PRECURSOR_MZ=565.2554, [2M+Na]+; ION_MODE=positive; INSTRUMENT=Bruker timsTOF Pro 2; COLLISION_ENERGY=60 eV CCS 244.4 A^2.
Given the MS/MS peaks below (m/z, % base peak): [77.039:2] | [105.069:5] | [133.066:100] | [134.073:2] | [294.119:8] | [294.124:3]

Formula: C15H17N3O2
Smiles: Cc1cc(C)cc(C(=O)NC(c2ncon2)C2CC2)c1
